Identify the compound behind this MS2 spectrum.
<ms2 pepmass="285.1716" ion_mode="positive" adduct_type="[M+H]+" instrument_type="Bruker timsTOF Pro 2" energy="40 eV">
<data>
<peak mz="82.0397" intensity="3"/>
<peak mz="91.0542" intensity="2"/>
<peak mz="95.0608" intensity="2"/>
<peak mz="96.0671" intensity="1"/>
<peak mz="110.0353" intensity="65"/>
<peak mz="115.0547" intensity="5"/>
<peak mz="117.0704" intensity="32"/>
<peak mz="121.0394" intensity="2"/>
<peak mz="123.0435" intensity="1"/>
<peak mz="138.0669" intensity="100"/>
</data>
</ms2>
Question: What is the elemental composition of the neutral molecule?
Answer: C16H20N4O
Question: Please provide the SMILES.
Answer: CCn1cc(NC(=O)N(C)C2Cc3ccccc3C2)cn1
